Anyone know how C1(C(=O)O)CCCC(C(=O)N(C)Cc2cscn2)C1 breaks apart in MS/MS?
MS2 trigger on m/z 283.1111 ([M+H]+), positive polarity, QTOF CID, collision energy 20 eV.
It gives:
81.071:9[C6H9+] 98.007:45[C4H4NS+] 109.066:12[C7H9O+] 127.076:20[C7H11O2+] 129.049:100[C5H9N2S+] 155.071:27[C8H11O3+] 265.101:91[C13H17N2O2S+] 283.112:16[C13H19N2O3S+]
Collision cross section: 160.6
